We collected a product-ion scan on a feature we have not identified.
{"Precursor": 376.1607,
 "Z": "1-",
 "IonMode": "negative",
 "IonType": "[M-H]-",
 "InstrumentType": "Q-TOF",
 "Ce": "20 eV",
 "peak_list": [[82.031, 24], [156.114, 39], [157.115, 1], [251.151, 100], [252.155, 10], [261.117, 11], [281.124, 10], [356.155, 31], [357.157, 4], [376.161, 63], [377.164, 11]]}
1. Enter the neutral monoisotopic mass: 377.1675
2. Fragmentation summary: 356.155 C15H20F2N5O3-; 251.151 C12H19N4O2-; 156.114 C7H14N3O-
3. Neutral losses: FH (hydrogen fluoride) to 356.155
4. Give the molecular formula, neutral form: C15H22F3N5O3
5. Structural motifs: amide, imide, tertiary amine, urea, piperazine, trifluoromethyl
6. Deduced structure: C(F)(F)(F)CNC(=O)NC(=O)C(C)N1CCN(Cc2cc(C)on2)CC1
